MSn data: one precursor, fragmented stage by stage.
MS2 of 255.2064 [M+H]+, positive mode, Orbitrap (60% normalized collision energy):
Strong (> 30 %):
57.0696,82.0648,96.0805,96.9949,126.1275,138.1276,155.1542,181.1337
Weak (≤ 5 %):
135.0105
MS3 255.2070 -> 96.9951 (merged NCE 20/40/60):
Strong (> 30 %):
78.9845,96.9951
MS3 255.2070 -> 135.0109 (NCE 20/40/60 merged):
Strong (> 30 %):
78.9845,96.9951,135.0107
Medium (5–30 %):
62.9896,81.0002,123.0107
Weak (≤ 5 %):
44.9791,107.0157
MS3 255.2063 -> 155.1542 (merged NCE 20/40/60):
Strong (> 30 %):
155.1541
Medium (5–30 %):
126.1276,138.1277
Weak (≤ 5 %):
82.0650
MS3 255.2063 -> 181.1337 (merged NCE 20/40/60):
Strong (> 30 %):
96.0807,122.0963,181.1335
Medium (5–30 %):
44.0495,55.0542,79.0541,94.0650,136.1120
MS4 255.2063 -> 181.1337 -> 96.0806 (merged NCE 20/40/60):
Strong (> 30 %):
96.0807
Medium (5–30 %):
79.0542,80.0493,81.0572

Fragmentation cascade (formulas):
C14H27N2O2+ -(C5H8O2)-> C9H19N2+
C14H27N2O2+ -(C4H10O)-> C10H17N2O+ -(C4H7NO)-> C6H10N+
Question: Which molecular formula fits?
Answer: C14H26N2O2
Question: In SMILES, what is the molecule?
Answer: CC(C)(C)OC(=O)N1CC(CC2CCNCC2)C1
